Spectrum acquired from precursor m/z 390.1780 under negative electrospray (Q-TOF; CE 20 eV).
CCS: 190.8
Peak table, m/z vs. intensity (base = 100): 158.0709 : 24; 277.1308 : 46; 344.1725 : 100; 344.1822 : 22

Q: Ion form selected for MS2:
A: [M+HCOO]-
Q: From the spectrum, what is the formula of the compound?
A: C17H23N5O3
Q: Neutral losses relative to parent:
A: CH2O2 (formic acid from the adduct) to 344.1725
Q: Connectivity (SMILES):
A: CN1CCOC(CNC(=O)c2conc2C2CC2)C1c1ccnn1C
